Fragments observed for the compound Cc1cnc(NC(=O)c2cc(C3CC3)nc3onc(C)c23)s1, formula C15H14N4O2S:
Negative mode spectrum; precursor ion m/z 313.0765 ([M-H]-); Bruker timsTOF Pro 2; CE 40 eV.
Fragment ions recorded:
strong (>30%): 132.046 173.072 [C10H9N2O-] 241.074
medium (5-30%): 82.031 112.011 [C4H4N2S-] 201.055 [C10H7N3O2-] 240.079
CCS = 175.6
